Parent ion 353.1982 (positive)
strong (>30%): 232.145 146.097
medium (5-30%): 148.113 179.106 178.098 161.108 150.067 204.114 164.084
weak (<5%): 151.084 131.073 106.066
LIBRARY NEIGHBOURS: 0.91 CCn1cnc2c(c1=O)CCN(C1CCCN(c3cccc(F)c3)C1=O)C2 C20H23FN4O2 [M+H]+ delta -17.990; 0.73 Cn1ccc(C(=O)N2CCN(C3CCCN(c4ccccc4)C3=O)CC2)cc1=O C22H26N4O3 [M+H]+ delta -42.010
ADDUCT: [M+H]+
FORMULA: C20H24N4O2
NAME: 3-{3-ethyl-4-oxo-3H,4H,5H,6H,7H,8H-pyrido[3,4-d]pyrimidin-7-yl}-1-phenylpiperidin-2-one
SMILES: CCn1cnc2c(c1=O)CCN(C1CCCN(c3ccccc3)C1=O)C2
INSTRUMENT: Bruker timsTOF Pro 2
COLLISION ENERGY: 40 eV
CCS: 190.3
